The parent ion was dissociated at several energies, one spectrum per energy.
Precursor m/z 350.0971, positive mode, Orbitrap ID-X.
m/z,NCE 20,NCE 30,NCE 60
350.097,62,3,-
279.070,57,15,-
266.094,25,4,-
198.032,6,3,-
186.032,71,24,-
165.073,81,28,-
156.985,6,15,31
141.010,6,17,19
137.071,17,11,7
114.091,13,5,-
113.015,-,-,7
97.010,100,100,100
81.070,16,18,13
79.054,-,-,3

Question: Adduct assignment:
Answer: [M+H]+
Question: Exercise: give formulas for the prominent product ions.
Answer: 279.070 C17H13NOS+; 266.094 C14H17ClNO2+; 186.032 C8H9ClNO2+; 165.073 C10H13S+; 97.010 C5H5S+; 81.070 C6H9+
Question: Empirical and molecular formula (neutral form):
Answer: C18H20ClNO2S
Question: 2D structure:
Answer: O=C(COc1ccc(Cl)cc1)NCC1(c2ccsc2)CCCC1
